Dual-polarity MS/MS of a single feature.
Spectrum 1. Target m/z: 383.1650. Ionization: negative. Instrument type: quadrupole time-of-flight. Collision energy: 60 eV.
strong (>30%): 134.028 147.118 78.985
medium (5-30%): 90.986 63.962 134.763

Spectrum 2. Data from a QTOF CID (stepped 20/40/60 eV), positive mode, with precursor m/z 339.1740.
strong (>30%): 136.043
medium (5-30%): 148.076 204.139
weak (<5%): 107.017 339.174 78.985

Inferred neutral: 338.1668 from 383.1650 as [M+HCOO]-, 338.1667 from 339.1740 as [M+H]+
Formula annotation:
C17H26N2O3S
What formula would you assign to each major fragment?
from the [M+H]+ precursor, 204.139 C13H18NO+, 148.076 C9H10NO+, 136.043 C4H10NO2S+
2D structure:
c1cc(CCNC(=O)N2CCS(=O)(=O)CC2)ccc1C(C)(C)C
What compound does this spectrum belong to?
N-[2-(4-tert-butylphenyl)ethyl]-1,1-dioxo-1lambda6-thiomorpholine-4-carboxamide
